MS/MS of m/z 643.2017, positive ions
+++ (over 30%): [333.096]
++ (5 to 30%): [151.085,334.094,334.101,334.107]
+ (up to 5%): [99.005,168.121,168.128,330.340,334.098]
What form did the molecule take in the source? [2M+Na]+. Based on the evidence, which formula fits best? C16H14N4O3. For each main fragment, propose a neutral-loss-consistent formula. 333.096 C16H14N4NaO3+. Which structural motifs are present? carboxylic acid, amide, benzene ring. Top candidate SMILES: O=C(NCC(C(=O)O)c1ccccc1)c1ccc2[nH]nnc2c1. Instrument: Bruker timsTOF Pro 2. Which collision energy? 40 eV. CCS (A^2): 248.7.
